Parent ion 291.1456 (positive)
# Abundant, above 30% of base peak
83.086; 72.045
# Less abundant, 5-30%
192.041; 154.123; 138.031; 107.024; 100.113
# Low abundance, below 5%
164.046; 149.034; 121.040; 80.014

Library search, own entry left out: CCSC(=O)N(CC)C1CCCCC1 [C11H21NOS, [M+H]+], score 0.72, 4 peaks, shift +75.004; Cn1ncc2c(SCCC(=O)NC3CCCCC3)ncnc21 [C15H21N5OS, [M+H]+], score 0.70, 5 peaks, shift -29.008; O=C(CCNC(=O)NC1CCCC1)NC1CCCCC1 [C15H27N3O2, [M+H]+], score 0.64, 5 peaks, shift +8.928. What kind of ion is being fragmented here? [M+H]+. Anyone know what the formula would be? C14H18N4O3. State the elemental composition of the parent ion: C14H19N4O3+. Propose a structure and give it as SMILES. N#Cc1cn(CCC(=O)NC2CCCCC2)c(=O)[nH]c1=O. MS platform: Bruker timsTOF Pro 2. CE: 40 eV. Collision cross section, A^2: 178.7.
